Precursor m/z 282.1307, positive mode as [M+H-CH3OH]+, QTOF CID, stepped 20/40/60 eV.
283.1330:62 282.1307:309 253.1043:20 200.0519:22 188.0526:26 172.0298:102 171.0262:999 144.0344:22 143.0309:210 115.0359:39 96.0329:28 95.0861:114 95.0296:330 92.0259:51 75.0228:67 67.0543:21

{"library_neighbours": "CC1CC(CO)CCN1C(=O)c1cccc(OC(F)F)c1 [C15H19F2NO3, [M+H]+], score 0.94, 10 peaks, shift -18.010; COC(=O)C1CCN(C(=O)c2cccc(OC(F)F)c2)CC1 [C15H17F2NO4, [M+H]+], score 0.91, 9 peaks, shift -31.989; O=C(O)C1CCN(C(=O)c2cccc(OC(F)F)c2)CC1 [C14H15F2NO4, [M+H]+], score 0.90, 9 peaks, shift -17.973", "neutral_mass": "313.1489", "candidate_formulas": "C9H21F2N7OS (0.0 ppm), C16H21F2NO3 (+2.2 ppm), C12H20FN7S (+3.7 ppm), C9H24N5O5P (-6.0 ppm); 28 CHNOPSFCl formulas within 10 ppm", "formula": "C16H21F2NO3", "fragments": "171.0262 C8H5F2O2+, 143.0309 C7H5F2O+, 115.0359 C6H5F2+, 95.0861 C7H11+, 95.0296 C6H4F+, 92.0259 C6H4O+, 75.0228 C6H3+", "groups": "amide; methoxy; benzene ring", "smiles": "c1c(OC(F)F)cccc1C(=O)N1CCCC(C)(OC)CC1"}
